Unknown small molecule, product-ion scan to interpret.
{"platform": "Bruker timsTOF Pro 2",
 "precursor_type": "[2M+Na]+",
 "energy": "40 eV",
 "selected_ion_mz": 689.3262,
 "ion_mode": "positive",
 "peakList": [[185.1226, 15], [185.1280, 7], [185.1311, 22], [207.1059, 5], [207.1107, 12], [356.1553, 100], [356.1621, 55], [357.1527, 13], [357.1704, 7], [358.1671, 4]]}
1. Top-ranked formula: C17H23N3O4
2. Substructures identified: amide, methoxy, tertiary amine, nitrile, benzene ring, morpholine
3. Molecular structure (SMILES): N(C)(CCN1CCOCC1)C(=O)COc1ccc(C#N)cc1OC
